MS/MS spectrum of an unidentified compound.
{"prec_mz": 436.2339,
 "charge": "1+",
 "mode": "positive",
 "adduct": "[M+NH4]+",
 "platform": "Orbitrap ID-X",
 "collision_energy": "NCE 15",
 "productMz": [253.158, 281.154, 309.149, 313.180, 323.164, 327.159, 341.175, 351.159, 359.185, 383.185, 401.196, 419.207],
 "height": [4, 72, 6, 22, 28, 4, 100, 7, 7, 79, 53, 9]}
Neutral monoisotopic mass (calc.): 418.1992. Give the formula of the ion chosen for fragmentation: C23H34NO7+. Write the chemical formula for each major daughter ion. 401.196 C23H29O6+, 383.185 C23H27O5+, 341.175 C21H25O4+, 323.164 C21H23O3+, 281.154 C19H21O2+. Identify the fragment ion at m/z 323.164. C21H23O3+. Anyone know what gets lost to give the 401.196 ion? H5NO. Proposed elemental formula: C23H30O7. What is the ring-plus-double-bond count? 9. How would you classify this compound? Prenol lipids / Diterpenoids. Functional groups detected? ester, ketone, phenol, alcohol, methoxy, benzene ring. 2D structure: COC(=O)C1(C)CCC(=O)C2(C)c3c(O)cc(C(C)C)cc3C(O)C(OC(C)=O)C12.
